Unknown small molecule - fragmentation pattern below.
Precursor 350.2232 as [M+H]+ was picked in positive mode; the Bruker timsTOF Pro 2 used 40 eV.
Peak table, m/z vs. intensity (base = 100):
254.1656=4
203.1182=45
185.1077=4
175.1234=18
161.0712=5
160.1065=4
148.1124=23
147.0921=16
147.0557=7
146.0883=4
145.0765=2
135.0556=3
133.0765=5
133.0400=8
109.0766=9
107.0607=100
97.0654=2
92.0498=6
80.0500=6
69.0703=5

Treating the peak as [M+H]+ leaves a neutral of 350.2232 - 1.0073 = 349.2159 Da.
Of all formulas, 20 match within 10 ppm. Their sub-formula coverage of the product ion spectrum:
C22H27N3O +1.5 ppm, 97%
C19H28FN3O2 -1.8 ppm, 96%
C12H25F2N9O +2.6 ppm, 73%
C15H24FN9 +5.9 ppm, 71%
C19H31N3OS -8.2 ppm, 96%
Tie-break: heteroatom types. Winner C22H27N3O (+1.5 ppm, RDBE 11); runner-up C19H28FN3O2 needs more element kinds.
The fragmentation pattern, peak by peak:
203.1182 C12H15N2O+, loss of C10H13N
175.1234 C11H15N2+, loss of C11H13NO
148.1124 C10H14N+, loss of C12H14N2O
147.0921 C9H11N2+, loss of C13H17NO
133.0400 C7H5N2O+, loss of C15H23N
109.0766 C6H9N2+, loss of C16H19NO
107.0607 C6H7N2+, loss of C16H21NO
Putative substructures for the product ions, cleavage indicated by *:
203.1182 *Cc1cccnc1NC(=O)C(C)C1CC1
148.1124 *N1CCc2ccccc2CC1
133.0400 *Cc1cccnc1NC(*)=O
109.0766 *Cc1cccnc1N*
Compound: c12ccccc1CCN(Cc1cccnc1NC(=O)C(C)C1CC1)CC2; Formula: C22H27N3O
